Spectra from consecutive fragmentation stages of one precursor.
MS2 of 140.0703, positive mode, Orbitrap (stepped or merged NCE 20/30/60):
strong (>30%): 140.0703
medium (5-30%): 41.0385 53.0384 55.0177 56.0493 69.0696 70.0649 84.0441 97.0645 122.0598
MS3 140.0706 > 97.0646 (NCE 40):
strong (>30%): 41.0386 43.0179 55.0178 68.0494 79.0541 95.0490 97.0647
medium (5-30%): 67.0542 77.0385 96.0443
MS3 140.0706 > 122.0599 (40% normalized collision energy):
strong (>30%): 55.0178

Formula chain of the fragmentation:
C7H10NO2+ -(CHNO)-> C6H9O+
C7H10NO2+ -(H2O)-> C7H8NO+
Which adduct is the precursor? [M+H]+
Neutral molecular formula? C7H9NO2
Name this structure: Rolziracetam
Give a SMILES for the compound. O=C1CCC2CCC(=O)N12
